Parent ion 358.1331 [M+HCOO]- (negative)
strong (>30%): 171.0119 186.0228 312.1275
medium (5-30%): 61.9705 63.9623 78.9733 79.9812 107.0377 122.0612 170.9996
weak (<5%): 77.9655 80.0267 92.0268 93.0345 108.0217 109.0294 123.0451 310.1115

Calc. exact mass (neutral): 313.1348
Which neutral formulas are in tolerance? C15H23NO4S (+0.4 ppm), C13H25F2NOS2 (+1.1 ppm), C16H16FN5O (+3.2 ppm), C16H24FNS2 (+4.7 ppm); 17 CHNOPSFCl formulas within 5 ppm
Formula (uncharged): C15H23NO4S
Precursor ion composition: C16H24NO6S-
Any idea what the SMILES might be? COc1cccc(S(=O)(=O)NCC(O)C2CCCCC2)c1
MS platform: Orbitrap ID-X, MSn scans merged into one pseudo-MS2
Which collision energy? merged NCE 15/20/40/60
